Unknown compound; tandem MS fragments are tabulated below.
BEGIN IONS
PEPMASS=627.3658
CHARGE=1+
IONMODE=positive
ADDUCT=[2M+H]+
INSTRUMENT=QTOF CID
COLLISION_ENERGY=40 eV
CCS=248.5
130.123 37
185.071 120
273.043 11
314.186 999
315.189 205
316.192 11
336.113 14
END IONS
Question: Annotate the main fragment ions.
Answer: 314.186 C18H24N3O2+, 185.071 C11H9N2O+, 130.123 C7H16NO+
Question: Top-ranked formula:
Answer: C18H23N3O2
Question: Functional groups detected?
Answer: amide; alcohol; benzene ring; pyrrolidine; pyrazole
Question: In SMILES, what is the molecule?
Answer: C(CO)CC1CCN(C(=O)c2[nH]nc(-c3ccccc3)c2C)C1
